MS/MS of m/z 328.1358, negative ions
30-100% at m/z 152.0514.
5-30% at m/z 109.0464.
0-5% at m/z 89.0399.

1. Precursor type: [M-H]-
2. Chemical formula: C19H20FNO3
3. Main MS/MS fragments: 152.0514 C8H7FNO-; 109.0464 C7H6F-; 89.0399 C7H5-
4. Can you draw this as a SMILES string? CCC(CNC(=O)c1cccc(F)c1C)(C(=O)O)c1ccccc1
5. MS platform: Bruker timsTOF Pro 2
6. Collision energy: 40 eV
7. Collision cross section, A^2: 252.9
